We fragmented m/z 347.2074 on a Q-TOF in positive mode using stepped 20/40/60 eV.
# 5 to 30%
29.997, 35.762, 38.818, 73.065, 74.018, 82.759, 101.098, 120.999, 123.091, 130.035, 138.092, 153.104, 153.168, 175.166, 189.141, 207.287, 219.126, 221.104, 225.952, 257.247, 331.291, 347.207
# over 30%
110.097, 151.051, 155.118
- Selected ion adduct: [M+H]+
- Neutral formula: C18H26N4O3
- Canonical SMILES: C(=O)(NC)c1cccc(CCNC(=O)N2CCN3CCOCC3C2)c1
- Structure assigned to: N-{2-[3-(methylcarbamoyl)phenyl]ethyl}-octahydropyrazino[2,1-c][1,4]oxazine-8-carboxamide
